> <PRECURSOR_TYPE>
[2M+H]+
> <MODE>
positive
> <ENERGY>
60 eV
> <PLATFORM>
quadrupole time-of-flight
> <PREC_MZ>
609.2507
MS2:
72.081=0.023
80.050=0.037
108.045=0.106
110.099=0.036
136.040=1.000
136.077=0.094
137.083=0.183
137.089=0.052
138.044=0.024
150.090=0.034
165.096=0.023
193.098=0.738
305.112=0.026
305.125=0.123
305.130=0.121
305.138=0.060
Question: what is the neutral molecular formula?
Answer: C16H17FN2O3
Question: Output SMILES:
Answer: CC(CNC(=O)c1ccn(C)c(=O)c1)Oc1ccccc1F
Question: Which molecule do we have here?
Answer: N-[2-(2-fluorophenoxy)propyl]-1-methyl-2-oxo-1,2-dihydropyridine-4-carboxamide
